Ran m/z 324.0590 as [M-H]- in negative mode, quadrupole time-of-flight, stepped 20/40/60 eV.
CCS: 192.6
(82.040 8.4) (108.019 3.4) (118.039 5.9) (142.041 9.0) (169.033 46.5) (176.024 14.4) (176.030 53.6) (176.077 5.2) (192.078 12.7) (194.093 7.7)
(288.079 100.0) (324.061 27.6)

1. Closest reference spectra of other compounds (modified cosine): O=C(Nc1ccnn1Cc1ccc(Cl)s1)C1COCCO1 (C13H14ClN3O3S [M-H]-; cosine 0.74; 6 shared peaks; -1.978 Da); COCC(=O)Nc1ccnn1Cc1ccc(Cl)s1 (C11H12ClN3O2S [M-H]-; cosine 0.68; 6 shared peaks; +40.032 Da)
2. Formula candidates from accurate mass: C10H17FN3O4PS (+0.4 ppm), C14H16ClN3O2S (+3.4 ppm), C10H14F3N5S2 (+6.2 ppm), C19H16ClNS (-9.0 ppm); 80 CHNOPSFCl formulas within 10 ppm
3. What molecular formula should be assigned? C14H16ClN3O2S
4. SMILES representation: O=C(CC1CCCO1)Nc1ccnn1Cc1ccc(Cl)s1
5. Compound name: N-{1-[(5-chlorothiophen-2-yl)methyl]-1H-pyrazol-5-yl}-2-(oxolan-2-yl)acetamide
